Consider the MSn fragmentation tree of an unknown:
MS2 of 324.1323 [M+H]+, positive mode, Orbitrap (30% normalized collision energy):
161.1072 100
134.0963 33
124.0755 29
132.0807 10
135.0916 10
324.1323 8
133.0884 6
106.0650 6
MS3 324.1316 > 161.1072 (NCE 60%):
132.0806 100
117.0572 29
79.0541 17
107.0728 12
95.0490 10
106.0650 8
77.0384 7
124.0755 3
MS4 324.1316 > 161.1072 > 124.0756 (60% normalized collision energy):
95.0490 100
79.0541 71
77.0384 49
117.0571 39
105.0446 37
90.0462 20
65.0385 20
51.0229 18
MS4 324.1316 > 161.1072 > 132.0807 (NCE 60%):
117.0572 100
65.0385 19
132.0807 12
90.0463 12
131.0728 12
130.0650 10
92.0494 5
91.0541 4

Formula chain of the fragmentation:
C16H17F3N3O+ -(C6H4F3NO)-> C10H13N2+ -(CH3N)-> C9H10N+
Q: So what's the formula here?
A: C16H16F3N3O
Q: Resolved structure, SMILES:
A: Cc1cccc(CN2CC(Oc3ccnc(C(F)(F)F)c3)C2)n1
Q: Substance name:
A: 4-({1-[(6-methylpyridin-2-yl)methyl]azetidin-3-yl}oxy)-2-(trifluoromethyl)pyridine
